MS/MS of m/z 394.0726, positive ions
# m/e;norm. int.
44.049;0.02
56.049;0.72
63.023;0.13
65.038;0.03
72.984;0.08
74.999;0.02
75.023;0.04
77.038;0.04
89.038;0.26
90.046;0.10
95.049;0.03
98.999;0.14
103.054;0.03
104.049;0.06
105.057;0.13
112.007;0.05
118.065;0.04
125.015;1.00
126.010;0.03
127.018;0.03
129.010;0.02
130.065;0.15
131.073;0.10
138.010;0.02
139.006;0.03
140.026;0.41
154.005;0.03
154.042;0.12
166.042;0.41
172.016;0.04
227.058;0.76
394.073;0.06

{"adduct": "[M+H]+", "neutral_mass": "393.0647", "formula": "C18H17Cl2N3O3", "precursor_ion": "C18H18Cl2N3O3+", "fragments": "227.058 C10H12ClN2O2+; 166.042 C9H9ClN+; 140.026 C7H7ClN+; 125.015 C7H6Cl+; 56.049 C3H6N+", "diagnostic_ions": "125.015 = chlorobenzyl", "smiles": "C(=O)(NCc1ccc(Cl)cc1)NCC1CN(c2ccc(Cl)cc2)C(=O)O1", "instrument": "Orbitrap ID-X, MSn scans merged into one pseudo-MS2", "collision_energy": "NCE 15/20/40/60 merged"}
